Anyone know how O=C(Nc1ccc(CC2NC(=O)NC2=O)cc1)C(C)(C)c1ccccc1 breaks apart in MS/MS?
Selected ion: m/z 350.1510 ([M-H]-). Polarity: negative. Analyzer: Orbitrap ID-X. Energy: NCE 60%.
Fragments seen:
High (over 30%)	41.998, 98.012, 99.019
Mid (5 to 30%)	97.004
Low (up to 5%)	132.045, 230.056
